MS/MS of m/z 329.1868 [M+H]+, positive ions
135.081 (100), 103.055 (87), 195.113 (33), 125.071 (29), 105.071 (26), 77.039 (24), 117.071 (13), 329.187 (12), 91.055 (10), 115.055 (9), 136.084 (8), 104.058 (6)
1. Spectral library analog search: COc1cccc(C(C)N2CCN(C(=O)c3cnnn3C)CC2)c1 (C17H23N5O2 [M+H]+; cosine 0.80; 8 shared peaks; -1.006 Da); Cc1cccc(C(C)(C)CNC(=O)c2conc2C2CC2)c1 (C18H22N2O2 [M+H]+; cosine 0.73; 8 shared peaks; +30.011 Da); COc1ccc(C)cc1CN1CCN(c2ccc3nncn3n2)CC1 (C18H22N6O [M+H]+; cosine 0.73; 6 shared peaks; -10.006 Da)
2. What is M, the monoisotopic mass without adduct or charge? 328.1787
3. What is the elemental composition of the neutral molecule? C19H24N2O3
4. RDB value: 9
5. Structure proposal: COCC(NCc1ccnc(OC2CCOC2)c1)c1ccccc1
6. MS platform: Bruker timsTOF Pro 2
7. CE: stepped 20/40/60 eV
8. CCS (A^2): 187.4
